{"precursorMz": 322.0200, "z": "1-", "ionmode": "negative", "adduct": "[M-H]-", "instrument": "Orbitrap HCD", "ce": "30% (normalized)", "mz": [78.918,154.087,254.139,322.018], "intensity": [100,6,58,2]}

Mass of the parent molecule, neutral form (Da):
323.0269
Predicted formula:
C13H14BrN3O2
